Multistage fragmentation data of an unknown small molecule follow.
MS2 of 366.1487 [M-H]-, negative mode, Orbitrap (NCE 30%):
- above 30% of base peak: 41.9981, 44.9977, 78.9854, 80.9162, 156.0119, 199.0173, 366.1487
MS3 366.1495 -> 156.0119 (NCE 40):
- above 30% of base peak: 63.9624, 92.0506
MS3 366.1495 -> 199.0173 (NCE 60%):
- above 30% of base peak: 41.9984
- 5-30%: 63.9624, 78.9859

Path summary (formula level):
C17H24N3O4S- -(C11H18N2O2)-> C6H6NO2S-
C17H24N3O4S- -(C10H17NO)-> C7H7N2O3S-
- Elemental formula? C17H25N3O4S
- SMILES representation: CC(C)CNC(=O)C1CCN(C(=O)c2ccc(S(C)(=O)=O)nc2)CC1
